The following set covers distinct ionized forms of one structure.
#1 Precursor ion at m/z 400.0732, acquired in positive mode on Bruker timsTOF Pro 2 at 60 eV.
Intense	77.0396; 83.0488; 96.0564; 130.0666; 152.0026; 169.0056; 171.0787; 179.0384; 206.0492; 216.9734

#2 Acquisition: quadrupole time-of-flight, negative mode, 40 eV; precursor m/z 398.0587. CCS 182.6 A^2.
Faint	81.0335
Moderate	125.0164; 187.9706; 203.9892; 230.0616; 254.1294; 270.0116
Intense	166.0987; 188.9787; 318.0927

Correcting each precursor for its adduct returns 399.0659 from 400.0732 as [M+H]+; 399.0660 from 398.0587 as [M-H]-.
- Formula: C16H18ClN3O5S
- Assign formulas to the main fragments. from the [M-H]- precursor, 318.0927 C15H16N3O3S-, 270.0116 C10H9ClN3O2S-, 203.9892 C7H7ClNO2S-, 188.9787 C7H6ClO2S-, 166.0987 C8H12N3O-
- Resolved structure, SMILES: Cc1c(Cl)cc(S(=O)(=O)Nc2ccn(C3CCOCC3)n2)cc1C(=O)O
